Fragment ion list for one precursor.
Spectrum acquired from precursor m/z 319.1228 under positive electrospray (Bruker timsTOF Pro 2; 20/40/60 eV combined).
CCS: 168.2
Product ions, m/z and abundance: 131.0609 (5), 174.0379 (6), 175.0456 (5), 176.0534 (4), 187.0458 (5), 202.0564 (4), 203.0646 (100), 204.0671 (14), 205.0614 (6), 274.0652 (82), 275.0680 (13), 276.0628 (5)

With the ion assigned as [M+H]+, the free molecule has mass 319.1228 - 1.0073 = 318.1155.
60 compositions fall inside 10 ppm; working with C15H18N4O2S (+1.5 ppm; RDBE 9).
Peak-by-peak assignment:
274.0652 C13H12N3O2S+, loss of dimethylamine or ethylamine (C2H7N)
203.0646 C11H11N2S+, loss of C4H8N2O2
202.0564 C11H10N2S+, loss of C4H9N2O2
187.0458 C11H9NS+, loss of C4H10N3O2
175.0456 C10H9NS+, loss of C5H10N3O2
174.0379 C10H8NS+, loss of C5H11N3O2
131.0609 C8H7N2+, loss of C7H12N2O2S
Note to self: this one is CCNC(=O)NC(=O)CNc1cccc(-c2nc(C)cs2)c1, C15H18N4O2S.
